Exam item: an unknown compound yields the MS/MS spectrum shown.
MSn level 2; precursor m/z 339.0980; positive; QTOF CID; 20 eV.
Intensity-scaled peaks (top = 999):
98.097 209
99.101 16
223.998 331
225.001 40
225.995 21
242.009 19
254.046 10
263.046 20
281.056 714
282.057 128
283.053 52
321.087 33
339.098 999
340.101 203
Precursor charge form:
[M+H]+
What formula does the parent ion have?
C16H17F2N2O2S+
Product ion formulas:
281.056 C13H11F2N2OS+; 223.998 C10H4F2NOS+; 98.097 C6H12N+
Composition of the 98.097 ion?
C6H12N+
Based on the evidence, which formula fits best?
C16H16F2N2O2S
What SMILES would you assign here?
C(=O)(c1csc(-c2c(F)cccc2F)n1)N1CC(C)OC(C)C1
